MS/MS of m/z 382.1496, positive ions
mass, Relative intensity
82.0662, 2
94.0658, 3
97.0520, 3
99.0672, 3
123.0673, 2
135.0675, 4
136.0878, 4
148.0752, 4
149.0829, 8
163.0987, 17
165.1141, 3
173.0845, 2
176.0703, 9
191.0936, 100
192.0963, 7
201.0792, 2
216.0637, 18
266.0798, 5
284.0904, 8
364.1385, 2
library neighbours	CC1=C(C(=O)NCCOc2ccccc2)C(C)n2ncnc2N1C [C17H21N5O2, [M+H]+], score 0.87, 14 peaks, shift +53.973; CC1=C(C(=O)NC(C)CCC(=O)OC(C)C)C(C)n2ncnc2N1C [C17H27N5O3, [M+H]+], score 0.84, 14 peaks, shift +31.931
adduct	[M+H]+
formula	C17H18F3N5O2
precursor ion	C17H19F3N5O2+
fragments	284.0904 C14H13F3NO2+; 266.0798 C14H11F3NO+; 216.0637 C10H9F3NO+; 176.0703 C10H10NO2+; 148.0752 C9H10NO+
groups	amide, benzene ring, trifluoromethyl
smiles	CC1=C(C(=O)Nc2ccc(OCC(F)(F)F)cc2)C(C)n2ncnc2N1C
instrument	Bruker timsTOF Pro 2
collision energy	40 eV
ccs	192.6
